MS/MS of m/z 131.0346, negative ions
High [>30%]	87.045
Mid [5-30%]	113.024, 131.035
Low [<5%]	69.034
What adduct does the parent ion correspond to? [M-H]-. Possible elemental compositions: C5H8O4 (-2.9 ppm). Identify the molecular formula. C5H8O4. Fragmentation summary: 113.024 C5H5O3-, 87.045 C4H7O2-. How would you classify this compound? Lipids and lipid-like molecules > Fatty Acyls > Fatty acids and conjugates. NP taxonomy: Fatty acids / Fatty Acids and Conjugates / Dicarboxylic acids. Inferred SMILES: CC(CC(=O)O)C(=O)O. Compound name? 2-Methylsuccinic acid. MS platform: Orbitrap ID-X, MSn scans merged into one pseudo-MS2. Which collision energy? merged NCE 20/30/40/60.
